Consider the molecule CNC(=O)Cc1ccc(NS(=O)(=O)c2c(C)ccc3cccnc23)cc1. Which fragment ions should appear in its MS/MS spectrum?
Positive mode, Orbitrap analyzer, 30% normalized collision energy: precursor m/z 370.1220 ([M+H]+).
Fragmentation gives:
m/z intensité attribution
106.0651 1.00 C7H8N+
142.0652 0.22 C10H8N+
164.0945 0.60 C9H12N2O+
206.0271 0.43 C10H8NO2S+
247.1233 0.05
370.1212 0.11 C19H20N3O3S+
